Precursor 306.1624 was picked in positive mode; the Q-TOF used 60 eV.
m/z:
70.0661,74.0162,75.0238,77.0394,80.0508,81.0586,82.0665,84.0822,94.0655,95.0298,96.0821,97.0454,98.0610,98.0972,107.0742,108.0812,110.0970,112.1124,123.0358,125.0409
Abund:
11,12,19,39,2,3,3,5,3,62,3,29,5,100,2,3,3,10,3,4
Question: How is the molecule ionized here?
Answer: [M+H]+
Question: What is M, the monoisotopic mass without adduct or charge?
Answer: 305.1540
Question: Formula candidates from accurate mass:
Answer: C13H21F2N3O3 (+0.1 ppm), C16H20FN3O2 (+3.8 ppm), C19H19N3O (+7.6 ppm); 24 CHNOPSFCl formulas within 10 ppm
Question: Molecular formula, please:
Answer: C16H20FN3O2
Question: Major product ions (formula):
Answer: 98.0972 C6H12N+, 97.0454 C6H6F+, 95.0298 C6H4F+
Question: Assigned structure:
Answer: CC1CC(c2nc(COc3ccccc3F)no2)CCN1C
